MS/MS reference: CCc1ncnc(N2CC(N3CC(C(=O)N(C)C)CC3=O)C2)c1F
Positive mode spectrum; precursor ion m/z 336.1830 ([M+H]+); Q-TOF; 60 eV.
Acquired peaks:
strong (>30%): 112.0437 139.0551 154.0784 165.0708 180.0940
medium (5-30%): 98.0405 122.0606 125.0516 138.0596 140.0681 160.0879 164.0632
CCS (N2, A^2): 181.3
